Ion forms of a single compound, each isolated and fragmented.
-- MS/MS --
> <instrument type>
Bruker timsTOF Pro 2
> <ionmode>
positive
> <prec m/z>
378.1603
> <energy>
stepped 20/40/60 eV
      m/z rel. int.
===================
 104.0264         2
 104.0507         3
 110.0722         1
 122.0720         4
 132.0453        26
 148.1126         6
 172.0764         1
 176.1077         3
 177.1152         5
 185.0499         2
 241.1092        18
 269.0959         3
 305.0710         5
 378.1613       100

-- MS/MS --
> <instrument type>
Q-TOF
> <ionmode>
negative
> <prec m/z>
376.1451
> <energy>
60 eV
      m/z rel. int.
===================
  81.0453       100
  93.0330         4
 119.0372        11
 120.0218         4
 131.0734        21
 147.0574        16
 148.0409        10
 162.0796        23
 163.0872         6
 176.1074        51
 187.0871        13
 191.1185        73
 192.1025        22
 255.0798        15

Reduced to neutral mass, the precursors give 377.1530 from 378.1603 as [M+H]+; 377.1524 from 376.1451 as [M-H]-.
{"formula": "C17H23N5O3S", "fragments": "from the [M-H]- precursor, 255.0798 C11H15N2O3S-, 176.1074 C11H14NO-", "smiles": "C(=O)(c1ccc(S(=O)(=O)NCc2nncn2C2CC2)cc1)N(CC)CC"}
